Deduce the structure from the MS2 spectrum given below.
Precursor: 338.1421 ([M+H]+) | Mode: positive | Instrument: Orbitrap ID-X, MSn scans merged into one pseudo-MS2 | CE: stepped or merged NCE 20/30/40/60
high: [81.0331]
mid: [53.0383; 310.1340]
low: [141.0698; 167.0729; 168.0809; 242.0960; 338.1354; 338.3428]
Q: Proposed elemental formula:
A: C17H23NO4S
Q: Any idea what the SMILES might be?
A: c1(OCC)ccc(C(C)(C)C)cc1S(=O)(=O)NCc1ccco1
